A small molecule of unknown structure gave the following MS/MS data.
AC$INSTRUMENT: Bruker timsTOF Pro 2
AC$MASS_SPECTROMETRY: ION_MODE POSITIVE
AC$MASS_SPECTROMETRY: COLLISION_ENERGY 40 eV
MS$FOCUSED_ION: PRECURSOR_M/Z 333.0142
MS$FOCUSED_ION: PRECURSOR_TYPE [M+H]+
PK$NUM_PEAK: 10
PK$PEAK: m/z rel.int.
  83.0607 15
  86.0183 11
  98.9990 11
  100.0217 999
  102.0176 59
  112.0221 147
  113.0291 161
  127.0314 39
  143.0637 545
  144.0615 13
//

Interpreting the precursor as [M+H]+ gives M = 333.0142 - 1.0073, i.e. 332.0069 Da.
Mass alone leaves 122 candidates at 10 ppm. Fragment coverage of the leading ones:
C7H8ClF3N6O2S -0.3 ppm, 100%
C9H14ClFN2O4S2 +0.5 ppm, 100%
C8H14FN2O5PS2 +1.0 ppm, 100%
C9H12Cl2F2N4OS -2.3 ppm, 100%
C12H13ClN2O3S2 +4.0 ppm, 100%
Result: C12H13ClN2O3S2 (+4.0 ppm, RDBE 7). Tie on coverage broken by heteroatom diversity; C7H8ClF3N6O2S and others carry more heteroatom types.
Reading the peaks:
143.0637 C6H11N2S+, loss of C6H3ClO3S
113.0291 C5H7NS+, loss of C7H7ClNO3S
112.0221 C5H6NS+, loss of C7H8ClNO3S
100.0217 C4H6NS+, loss of C8H8ClNO3S
Likely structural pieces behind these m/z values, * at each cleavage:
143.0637 *N(C)Cc1scnc1C
113.0291 *Cc1scnc1C
112.0221 *Cc1scnc1C
100.0217 *c1scnc1C
This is 3-chloro-2-hydroxy-N-methyl-N-[(4-methyl-1,3-thiazol-5-yl)methyl]benzene-1-sulfonamide (C12H13ClN2O3S2): Cc1ncsc1CN(C)S(=O)(=O)c1cccc(Cl)c1O
